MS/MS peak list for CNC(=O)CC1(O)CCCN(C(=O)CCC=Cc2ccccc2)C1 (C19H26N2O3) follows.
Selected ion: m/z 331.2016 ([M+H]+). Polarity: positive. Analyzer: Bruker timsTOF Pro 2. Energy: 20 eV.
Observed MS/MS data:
- 155.1185,100 = C8H15N2O+
- 331.2021,62 = C19H27N2O3+
- 313.1917,47 = C19H25N2O2+
- 173.1295,15 = C8H17N2O2+
- 96.0815,6 = C6H10N+
- 282.1495,4 = C18H20NO2+
- 138.0922,4 = C8H12NO+
- 126.0920,3 = C7H12NO+
- 124.0766,2 = C7H10NO+
CCS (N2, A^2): 172.2
